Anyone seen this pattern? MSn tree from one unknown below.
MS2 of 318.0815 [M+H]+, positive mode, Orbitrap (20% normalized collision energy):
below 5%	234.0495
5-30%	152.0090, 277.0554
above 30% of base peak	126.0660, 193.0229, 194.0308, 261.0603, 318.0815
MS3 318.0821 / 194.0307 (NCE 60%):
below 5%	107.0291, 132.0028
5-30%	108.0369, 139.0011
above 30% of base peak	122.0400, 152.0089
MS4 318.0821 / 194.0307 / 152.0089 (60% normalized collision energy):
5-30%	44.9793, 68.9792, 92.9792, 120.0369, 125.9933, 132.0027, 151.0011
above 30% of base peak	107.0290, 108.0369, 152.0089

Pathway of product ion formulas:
C14H13FN5OS+, minus C5H6N3O gives C9H7FN2S+, minus CH2N2 gives C8H5FS+
1. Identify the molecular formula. C14H12FN5OS
2. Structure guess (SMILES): s1cc(-c2ccc(F)cc2)nc1NN=C(C)c1nonc1C
